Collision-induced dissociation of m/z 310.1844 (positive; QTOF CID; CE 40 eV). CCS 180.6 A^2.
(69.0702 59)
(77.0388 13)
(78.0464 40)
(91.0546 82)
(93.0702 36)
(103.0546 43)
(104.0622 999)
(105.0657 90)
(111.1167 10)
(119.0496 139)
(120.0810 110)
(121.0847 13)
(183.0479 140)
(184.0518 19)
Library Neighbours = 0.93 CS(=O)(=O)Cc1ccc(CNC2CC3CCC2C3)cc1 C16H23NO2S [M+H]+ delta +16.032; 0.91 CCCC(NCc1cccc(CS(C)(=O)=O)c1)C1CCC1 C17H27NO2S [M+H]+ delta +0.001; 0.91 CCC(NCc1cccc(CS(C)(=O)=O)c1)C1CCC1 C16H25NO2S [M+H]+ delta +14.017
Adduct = [M+H]+
Formula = C17H27NO2S
Smiles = CC1CCC(NCc2ccc(CS(C)(=O)=O)cc2)CC1C
